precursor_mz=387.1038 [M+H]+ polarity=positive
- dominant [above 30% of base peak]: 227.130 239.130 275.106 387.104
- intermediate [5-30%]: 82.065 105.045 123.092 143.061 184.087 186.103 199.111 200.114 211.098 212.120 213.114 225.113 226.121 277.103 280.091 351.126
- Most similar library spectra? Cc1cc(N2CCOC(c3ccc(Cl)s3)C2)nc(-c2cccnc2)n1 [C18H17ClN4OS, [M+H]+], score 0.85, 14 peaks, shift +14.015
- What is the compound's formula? C19H19ClN4OS
- Top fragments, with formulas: 239.130 C14H15N4+, 227.130 C13H15N4+, 213.114 C12H13N4+
- Double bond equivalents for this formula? 12
- Which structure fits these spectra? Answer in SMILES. Cc1nc(-c2cccnc2)nc(N2CCOC(c3ccc(Cl)s3)C2)c1C
- Exam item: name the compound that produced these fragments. 2-(5-chlorothiophen-2-yl)-4-[5,6-dimethyl-2-(pyridin-3-yl)pyrimidin-4-yl]morpholine
- Instrument: Bruker timsTOF Pro 2
- CE: 40 eV
- CCS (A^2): 190.4
